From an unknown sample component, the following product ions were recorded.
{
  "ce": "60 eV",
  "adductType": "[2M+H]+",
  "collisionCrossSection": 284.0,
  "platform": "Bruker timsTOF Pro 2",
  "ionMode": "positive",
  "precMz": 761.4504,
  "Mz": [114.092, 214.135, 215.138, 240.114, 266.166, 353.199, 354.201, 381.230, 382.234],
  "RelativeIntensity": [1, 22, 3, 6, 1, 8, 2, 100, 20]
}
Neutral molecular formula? C22H28N4O2
Please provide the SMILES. O=C(Nc1ccc(-c2ncc3n2CCCC3)cc1)C1(N2CCOCC2)CCC1
